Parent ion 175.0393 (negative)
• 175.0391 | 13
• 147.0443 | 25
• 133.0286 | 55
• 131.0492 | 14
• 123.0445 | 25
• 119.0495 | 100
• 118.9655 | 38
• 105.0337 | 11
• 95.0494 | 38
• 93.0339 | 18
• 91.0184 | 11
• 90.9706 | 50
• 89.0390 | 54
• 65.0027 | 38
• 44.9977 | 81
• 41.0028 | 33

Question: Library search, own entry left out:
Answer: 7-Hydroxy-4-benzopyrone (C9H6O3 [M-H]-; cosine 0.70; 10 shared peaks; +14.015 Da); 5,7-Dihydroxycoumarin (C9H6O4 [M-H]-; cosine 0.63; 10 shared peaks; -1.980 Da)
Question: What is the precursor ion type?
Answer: [M-H]-
Question: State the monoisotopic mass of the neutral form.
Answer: 176.0473
Question: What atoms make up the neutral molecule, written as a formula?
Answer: C10H8O3
Question: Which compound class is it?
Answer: Phenylpropanoids and polyketides > Coumarins and derivatives > Hydroxycoumarins
Question: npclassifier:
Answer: Shikimates and Phenylpropanoids / Coumarins
Question: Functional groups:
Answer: phenol, benzene ring
Question: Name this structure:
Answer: 4-methylumbelliferone
Question: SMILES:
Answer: c1cc(O)cc2oc(=O)cc(C)c12
Question: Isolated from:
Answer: Ferula fukanensis
Question: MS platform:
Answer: Orbitrap ID-X
Question: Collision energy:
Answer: 60% (normalized)
